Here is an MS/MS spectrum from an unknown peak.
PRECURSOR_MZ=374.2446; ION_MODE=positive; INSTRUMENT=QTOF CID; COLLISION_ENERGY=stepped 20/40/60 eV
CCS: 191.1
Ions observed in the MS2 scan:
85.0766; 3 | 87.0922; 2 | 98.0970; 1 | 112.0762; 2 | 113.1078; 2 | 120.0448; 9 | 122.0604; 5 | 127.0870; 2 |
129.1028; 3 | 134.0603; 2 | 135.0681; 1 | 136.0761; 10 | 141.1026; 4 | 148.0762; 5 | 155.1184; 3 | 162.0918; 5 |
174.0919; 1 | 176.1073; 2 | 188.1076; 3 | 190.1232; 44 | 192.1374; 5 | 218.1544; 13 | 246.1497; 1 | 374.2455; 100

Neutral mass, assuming [M+H]+: 374.2446 - 1.0073 = 373.2373 Da.
Of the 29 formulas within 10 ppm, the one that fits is C21H31N3O3 (+2.1 ppm, RDBE 8).
Subformula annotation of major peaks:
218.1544 C14H20NO+, loss of C7H12N2O2
192.1374 C12H18NO+, loss of C9H14N2O2
190.1232 C12H16NO+, loss of C9H16N2O2
162.0918 C10H12NO+, loss of C11H20N2O2
148.0762 C9H10NO+, loss of C12H22N2O2
141.1026 C7H13N2O+, loss of C14H19NO2
136.0761 C8H10NO+, loss of C13H22N2O2
122.0604 C7H8NO+, loss of C14H24N2O2
120.0448 C7H6NO+, loss of C14H26N2O2
Rough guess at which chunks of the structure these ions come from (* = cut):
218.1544 *C(C)Oc1ccccc1N1CCCC(C)C1
192.1374 *Oc1ccccc1N1CCCC(C)C1
190.1232 *Oc1ccccc1N1CCCC(C)C1
141.1026 *C(C)C(=O)N1CCN(*)CC1
Taken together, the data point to CC(=O)N1CCN(C(=O)C(C)Oc2ccccc2N2CCCC(C)C2)CC1 (C21H31N3O3).
